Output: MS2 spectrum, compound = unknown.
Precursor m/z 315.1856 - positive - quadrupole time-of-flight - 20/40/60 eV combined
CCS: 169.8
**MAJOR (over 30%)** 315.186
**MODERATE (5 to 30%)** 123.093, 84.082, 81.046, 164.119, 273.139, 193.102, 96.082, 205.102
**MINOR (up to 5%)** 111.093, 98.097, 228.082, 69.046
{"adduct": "[M+H]+", "formula": "C14H26N4O2S", "smiles": "CC(C)n1cncc1CN1CCCC(S(=O)(=O)N(C)C)C1"}
